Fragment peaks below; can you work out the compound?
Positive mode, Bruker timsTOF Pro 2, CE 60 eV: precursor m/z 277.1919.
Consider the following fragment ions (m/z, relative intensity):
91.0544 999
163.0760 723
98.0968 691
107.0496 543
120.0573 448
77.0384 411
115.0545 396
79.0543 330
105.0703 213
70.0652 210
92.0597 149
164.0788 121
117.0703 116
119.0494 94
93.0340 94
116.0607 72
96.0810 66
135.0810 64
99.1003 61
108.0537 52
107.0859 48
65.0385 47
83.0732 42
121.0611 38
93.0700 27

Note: [M+H]+ assumed; M = 277.1919 - 1.0073 = 276.1846 Da.
Neutral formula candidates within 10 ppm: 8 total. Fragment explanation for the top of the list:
C9H24N8S +0.6 ppm, 24%
C13H25FN2O3 -1.1 ppm, 18%
C16H24N2O2 +3.1 ppm, 85%
C11H25ClN6 +6.2 ppm, 18%
C9H21FN8O +8.6 ppm, 38%
m/z 163.0760: C10H11O2+ (C16H24N2O2); unassigned (C9H21FN8O).
C16H24N2O2 (+3.1 ppm, RDBE 6) gives the best fit to the product ions.
Reading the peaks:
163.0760 C10H11O2+, loss of C6H14N2
120.0573 C8H8O+, loss of C8H17N2O
115.0545 C9H7+, loss of C7H18N2O2
98.0968 C6H12N+, loss of C10H13NO2
91.0544 C7H7+, loss of C9H18N2O2; benzyl/tropylium
79.0543 C6H7+, loss of C10H18N2O2
77.0384 C6H5+, loss of C10H20N2O2; phenyl
Bond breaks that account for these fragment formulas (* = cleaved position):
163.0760 *C(=O)c1cc(C(C)C)ccc1O
115.0545 *c1ccc(C(C)C)cc1*
98.0968 *C1CCN(C)CC1
It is 2-hydroxy-N-(1-methylpiperidin-4-yl)-5-(propan-2-yl)benzamide, C16H24N2O2; SMILES string CC(C)c1ccc(O)c(C(=O)NC2CCN(C)CC2)c1.
